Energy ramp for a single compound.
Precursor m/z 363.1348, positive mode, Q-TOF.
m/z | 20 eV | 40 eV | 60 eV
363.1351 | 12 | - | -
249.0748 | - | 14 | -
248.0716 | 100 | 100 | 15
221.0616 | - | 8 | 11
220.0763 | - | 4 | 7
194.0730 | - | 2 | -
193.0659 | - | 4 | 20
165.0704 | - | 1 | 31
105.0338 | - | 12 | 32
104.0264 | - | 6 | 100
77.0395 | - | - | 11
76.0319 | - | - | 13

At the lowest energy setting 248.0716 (C16H10NO2+) is the base peak; at the highest, 104.0264 (C7H4O+) is.
adduct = [M+H]+
fragments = 248.0716 C16H10NO2+, 105.0338 C7H5O+, 104.0264 C7H4O+, 77.0395 C6H5+, 76.0319 C6H4+
formula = C21H18N2O4
smiles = O=C(O)C1CCN(C(=O)c2ccccc2-c2ncc(-c3ccccc3)o2)C1
